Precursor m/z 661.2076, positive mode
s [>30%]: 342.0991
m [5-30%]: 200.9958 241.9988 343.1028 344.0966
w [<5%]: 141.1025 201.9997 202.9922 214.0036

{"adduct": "[2M+Na]+", "formula": "C16H18ClN3O2", "rdbe": "9", "smiles": "CC1CNCCN1C(=O)COc1ccc(Cl)c2cccnc12", "instrument": "Bruker timsTOF Pro 2", "collision_energy": "60 eV", "ccs": "255.2"}
